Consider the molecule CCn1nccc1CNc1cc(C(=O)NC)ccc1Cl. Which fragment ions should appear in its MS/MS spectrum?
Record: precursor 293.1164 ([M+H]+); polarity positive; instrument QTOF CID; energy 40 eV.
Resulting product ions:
dominant (over 30%)	197.0951,81.0454,109.0765,169.0638
intermediate (5 to 30%)	197.0485,177.0345,226.0983,140.0264,95.0610,97.0767,143.0620,171.0822,166.0060,142.0624
minor (up to 5%)	162.0791,115.0546
